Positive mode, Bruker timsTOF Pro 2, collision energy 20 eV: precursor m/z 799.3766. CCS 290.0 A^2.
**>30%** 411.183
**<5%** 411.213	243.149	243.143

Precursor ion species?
[2M+Na]+
Suggest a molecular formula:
C20H28N4O2S
